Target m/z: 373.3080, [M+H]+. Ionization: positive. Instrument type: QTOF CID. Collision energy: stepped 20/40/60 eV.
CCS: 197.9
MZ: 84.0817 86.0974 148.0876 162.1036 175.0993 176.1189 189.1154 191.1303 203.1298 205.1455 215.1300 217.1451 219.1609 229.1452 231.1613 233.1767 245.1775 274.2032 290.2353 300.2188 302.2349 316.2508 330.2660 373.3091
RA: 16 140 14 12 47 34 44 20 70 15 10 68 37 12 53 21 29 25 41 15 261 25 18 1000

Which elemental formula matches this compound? C21H36N6. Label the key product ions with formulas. 302.2349 C17H28N5+; 290.2353 C16H28N5+; 231.1613 C13H19N4+; 217.1451 C12H17N4+; 203.1298 C11H15N4+; 189.1154 C10H13N4+; 175.0993 C9H11N4+; 86.0974 C5H12N+. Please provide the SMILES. CCN1CCCN(c2cc(C3CC3)nc(N3CCCN(CC)CC3)n2)CC1.
